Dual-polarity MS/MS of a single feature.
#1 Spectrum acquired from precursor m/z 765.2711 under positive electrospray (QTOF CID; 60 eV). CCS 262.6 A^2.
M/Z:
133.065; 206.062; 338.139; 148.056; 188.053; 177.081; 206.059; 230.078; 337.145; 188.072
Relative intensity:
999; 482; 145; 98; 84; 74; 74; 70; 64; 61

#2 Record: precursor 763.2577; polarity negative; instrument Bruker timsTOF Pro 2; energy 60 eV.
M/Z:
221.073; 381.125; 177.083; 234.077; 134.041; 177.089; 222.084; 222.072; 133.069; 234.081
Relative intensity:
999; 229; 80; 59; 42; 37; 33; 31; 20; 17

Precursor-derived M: 382.1319 from 765.2711 as [2M+H]+, 382.1325 from 763.2577 as [2M-H]-.
Top-ranked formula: C21H19FN2O4
Assign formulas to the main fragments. from the [2M-H]- precursor, 381.125 C21H18FN2O4-; 234.077 C12H12NO4-; 221.073 C11H10FN2O2-; 177.083 C10H10FN2-; 134.041 C8H5FN-
Elucidated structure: O=C(O)C(Cc1c[nH]c2cc(F)ccc12)NC(=O)C1CCOc2ccccc21
